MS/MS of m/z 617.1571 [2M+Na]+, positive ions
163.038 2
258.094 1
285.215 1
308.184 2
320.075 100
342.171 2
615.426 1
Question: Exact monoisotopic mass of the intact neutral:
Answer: 297.0846
Question: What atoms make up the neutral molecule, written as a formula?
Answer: C11H17F2NO4S
Question: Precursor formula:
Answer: C22H34F4N2NaO8S2+
Question: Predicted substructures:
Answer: carboxylic acid; sulfonamide; piperidine
Question: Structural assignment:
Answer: O=C(O)C1CCCN(S(=O)(=O)CC2CC(F)(F)C2)C1
Question: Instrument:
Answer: Bruker timsTOF Pro 2
Question: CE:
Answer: 20/40/60 eV combined
Question: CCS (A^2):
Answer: 230.6
